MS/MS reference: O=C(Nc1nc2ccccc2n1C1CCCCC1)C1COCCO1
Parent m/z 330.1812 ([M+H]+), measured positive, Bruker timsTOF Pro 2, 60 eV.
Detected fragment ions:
87.0445 : 9 / 92.0500 : 13 / 105.0451 : 3 / 107.0608 : 3 / 117.0454 : 3 / 119.0605 : 2
131.0609 : 4 / 132.0566 : 10 / 134.0716 : 100 / 146.0716 : 3 / 158.0715 : 15 / 160.0509 : 50
Ion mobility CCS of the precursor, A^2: 179.1
